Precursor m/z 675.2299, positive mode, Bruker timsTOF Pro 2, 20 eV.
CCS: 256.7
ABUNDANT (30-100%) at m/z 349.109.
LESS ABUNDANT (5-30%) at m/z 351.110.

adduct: [2M+Na]+
formula: C17H18N4OS
